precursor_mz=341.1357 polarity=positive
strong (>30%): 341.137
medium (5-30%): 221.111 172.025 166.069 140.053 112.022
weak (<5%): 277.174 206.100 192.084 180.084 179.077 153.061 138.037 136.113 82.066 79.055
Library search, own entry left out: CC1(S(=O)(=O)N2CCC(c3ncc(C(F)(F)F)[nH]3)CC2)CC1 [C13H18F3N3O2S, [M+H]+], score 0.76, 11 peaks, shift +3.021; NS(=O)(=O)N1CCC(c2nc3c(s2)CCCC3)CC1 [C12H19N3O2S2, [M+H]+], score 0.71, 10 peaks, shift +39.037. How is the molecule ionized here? [M+H]+. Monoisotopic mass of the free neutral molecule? 340.1279. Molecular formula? C16H24N2O2S2. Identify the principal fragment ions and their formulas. 221.111 C12H17N2S+, 179.077 C10H13NS+, 166.069 C9H12NS+, 140.053 C7H10NS+, 112.022 C5H6NS+. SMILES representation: C=C(C)CS(=O)(=O)N1CCC(c2nc3c(s2)CCCC3)CC1. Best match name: 2-[1-(2-methylprop-2-ene-1-sulfonyl)piperidin-4-yl]-4,5,6,7-tetrahydro-1,3-benzothiazole. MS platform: Bruker timsTOF Pro 2. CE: 20/40/60 eV combined. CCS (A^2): 175.2.
